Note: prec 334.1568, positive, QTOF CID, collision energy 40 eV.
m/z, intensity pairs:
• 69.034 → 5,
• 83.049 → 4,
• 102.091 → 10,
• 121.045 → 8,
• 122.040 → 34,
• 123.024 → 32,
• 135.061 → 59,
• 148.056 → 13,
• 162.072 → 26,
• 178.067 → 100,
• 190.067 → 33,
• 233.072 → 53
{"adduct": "[M+H]+", "neutral_mass": "333.1489", "precursor_ion": "C17H21FN3O3+", "fragments": "233.072 C12H10FN2O2+, 190.067 C11H9FNO+, 178.067 C10H9FNO+, 162.072 C10H9FN+, 148.056 C9H7FN+", "formula": "C17H20FN3O3", "rdbe": "9", "groups": "urea; benzene ring; aryl fluoride", "smiles": "O=C(NCCc1coc(-c2ccc(F)cc2)n1)NCC1CCOC1"}
